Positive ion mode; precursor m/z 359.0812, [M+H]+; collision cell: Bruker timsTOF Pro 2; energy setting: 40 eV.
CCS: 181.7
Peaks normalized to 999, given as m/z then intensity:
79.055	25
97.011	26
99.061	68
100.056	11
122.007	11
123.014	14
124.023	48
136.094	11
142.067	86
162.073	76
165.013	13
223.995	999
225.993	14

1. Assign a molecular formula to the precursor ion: C14H17F2N4OS2+
2. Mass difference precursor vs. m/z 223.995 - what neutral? C6H11F2N
3. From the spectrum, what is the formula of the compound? C14H16F2N4OS2
4. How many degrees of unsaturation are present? 8
5. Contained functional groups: urea, thiophene
6. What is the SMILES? Cc1ccsc1-c1nsc(NC(=O)N2CCCC(F)(F)CC2)n1
